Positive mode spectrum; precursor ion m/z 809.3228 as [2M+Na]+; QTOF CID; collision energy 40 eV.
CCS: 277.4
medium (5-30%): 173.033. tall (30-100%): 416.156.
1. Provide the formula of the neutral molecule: C20H22F3N3O2
